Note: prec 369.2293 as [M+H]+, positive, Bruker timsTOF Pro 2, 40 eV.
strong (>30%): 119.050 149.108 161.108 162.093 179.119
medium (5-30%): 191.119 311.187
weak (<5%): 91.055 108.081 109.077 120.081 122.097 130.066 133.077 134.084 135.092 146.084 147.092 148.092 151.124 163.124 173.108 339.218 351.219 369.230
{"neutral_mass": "368.2212", "formula": "C21H28N4O2", "fragments": "179.119 C10H15N2O+, 162.093 C10H12NO+, 149.108 C9H13N2+", "diagnostic_ions": "91.055 = benzyl/tropylium", "rdbe": "10", "smiles": "CN(C)C(=O)c1cccc(CN2CCc3c(ncn3C)C23CCOCC3)c1", "name": "N,N-dimethyl-3-({1-methyl-1,5,6,7-tetrahydrospiro[imidazo[4,5-c]pyridine-4,4'-oxan]-5-yl}methyl)benzamide"}
